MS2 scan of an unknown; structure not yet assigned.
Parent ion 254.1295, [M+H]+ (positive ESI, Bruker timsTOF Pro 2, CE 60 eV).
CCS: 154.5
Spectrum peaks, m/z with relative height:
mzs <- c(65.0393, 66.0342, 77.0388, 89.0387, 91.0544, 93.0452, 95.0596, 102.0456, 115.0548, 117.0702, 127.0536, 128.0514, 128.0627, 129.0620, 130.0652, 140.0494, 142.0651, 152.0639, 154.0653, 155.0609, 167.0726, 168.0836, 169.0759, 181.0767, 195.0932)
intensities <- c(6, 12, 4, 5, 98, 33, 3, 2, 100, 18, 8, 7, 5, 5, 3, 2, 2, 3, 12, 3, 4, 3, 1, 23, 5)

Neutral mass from [M+H]+: 254.1295 - 1.0073 = 253.1222 Da.
My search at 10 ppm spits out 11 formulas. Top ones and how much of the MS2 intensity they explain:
C12H16FN3O2 -1.7 ppm, 84%
C15H15N3O +2.8 ppm, 98%
C13H20NO2P -3.7 ppm, 79%
C8H12FN9 +8.9 ppm, 96%
Peak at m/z 128.0514: consistent with C9H6N+ from C15H15N3O, impossible for C8H12FN9.
Most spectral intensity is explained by C15H15N3O; it sits at +2.8 ppm with RDBE 10.
Assigned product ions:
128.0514 C9H6N+, loss of C6H10N2O
117.0702 C9H9+, loss of C6H7N3O
115.0548 C9H7+, loss of C6H9N3O
93.0452 C5H5N2+, loss of C10H11NO
91.0544 C7H7+, loss of C8H9N3O; benzyl/tropylium
89.0387 C7H5+, loss of C8H11N3O
66.0342 C4H4N+, loss of C11H12N2O
Substructures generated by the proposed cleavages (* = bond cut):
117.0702 *CC1Cc2ccccc21
115.0548 *CC1Cc2ccccc21
93.0452 *c1cnc(C)cn1
91.0544 *Cc1ccccc1*
Candidate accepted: Cc1cnc(C(=O)NCC2Cc3ccccc32)cn1, C15H15N3O.
